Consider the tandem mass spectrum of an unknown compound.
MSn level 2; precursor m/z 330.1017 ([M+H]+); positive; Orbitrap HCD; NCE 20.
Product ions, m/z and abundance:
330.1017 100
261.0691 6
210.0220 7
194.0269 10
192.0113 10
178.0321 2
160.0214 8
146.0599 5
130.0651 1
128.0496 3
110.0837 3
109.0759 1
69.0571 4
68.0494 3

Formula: C15H15N5O2S
Smiles: O=S(=O)(c1cccc2cccnc12)N1CCC(n2ccnn2)C1
